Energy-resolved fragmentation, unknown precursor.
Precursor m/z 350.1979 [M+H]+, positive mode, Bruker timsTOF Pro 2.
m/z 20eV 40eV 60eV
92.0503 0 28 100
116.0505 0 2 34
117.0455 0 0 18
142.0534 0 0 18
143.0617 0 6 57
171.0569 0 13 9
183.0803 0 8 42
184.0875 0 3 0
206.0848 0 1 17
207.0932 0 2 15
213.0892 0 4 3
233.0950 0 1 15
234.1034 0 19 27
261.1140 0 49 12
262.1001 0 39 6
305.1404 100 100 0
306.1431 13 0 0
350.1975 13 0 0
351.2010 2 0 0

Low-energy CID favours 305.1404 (C18H17N4O+), whereas high-energy CID favours 92.0503 (C6H6N+).
FRAGMENTS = 305.1404 C18H17N4O+, 262.1001 C16H12N3O+, 261.1140 C16H13N4+, 207.0932 C14H11N2+, 206.0848 C14H10N2+, 171.0569 C10H7N2O+, 143.0617 C9H7N2+, 142.0534 C9H6N2+
FORMULA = C20H23N5O
SMILES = CN(C)CCN(Cc1ccncc1)C(=O)c1cccc(-n2cccn2)c1
